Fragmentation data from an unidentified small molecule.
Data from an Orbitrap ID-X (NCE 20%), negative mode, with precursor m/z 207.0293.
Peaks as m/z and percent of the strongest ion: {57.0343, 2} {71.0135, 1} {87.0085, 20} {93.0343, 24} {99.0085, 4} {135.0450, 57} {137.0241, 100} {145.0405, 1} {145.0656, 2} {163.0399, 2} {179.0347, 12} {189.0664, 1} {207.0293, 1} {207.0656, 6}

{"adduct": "[M-H]-", "precursor_ion": "C10H7O5-", "formula": "C10H8O5", "rdbe": "7", "groups": "carboxylic acid; benzene ring", "smiles": "C=C(Oc1cccc(C(=O)O)c1)C(=O)O", "name": "3-[(1-Carboxyvinyl)oxy]benzoic acid"}
